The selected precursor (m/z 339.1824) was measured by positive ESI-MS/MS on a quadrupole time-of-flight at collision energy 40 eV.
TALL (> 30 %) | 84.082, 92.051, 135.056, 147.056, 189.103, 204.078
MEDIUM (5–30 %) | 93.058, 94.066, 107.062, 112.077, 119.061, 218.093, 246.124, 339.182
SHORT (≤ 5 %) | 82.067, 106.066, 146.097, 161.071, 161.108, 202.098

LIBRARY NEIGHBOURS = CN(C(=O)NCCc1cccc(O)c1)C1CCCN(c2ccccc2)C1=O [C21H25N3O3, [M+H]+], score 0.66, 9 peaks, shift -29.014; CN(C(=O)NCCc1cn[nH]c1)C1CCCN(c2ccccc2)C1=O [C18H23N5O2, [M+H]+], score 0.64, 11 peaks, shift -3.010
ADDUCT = [M+H]+
CANDIDATE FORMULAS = C11H24ClFN8O (+1.7 ppm), C19H22N4O2 (+2.5 ppm), C12H27FN6S2 (+8.5 ppm); 38 CHNOPSFCl formulas within 10 ppm
FORMULA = C19H22N4O2
FRAGMENTS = 246.124 C13H16N3O2+; 204.078 C10H10N3O2+; 189.103 C11H13N2O+; 147.056 C8H7N2O+; 135.056 C7H7N2O+; 112.077 C6H10NO+; 92.051 C6H6N+; 84.082 C5H10N+
RDBE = 11
SMILES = N1(c2ccccc2)CCCC(N(C)C(=O)NCc2ccncc2)C1=O
NAME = 3-methyl-3-(2-oxo-1-phenylpiperidin-3-yl)-1-[(pyridin-4-yl)methyl]urea
